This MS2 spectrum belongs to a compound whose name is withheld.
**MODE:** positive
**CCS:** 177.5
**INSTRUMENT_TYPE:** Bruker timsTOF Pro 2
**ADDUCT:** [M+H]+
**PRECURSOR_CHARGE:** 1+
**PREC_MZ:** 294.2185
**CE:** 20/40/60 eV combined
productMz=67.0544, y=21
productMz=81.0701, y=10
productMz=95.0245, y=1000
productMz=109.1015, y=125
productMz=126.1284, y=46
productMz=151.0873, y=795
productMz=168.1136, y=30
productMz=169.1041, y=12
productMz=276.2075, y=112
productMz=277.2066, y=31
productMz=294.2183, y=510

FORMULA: C16H27N3O2
SMILES: CC(C)Cn1cc(C(=O)NCC2CCCC(C)(C)O2)cn1
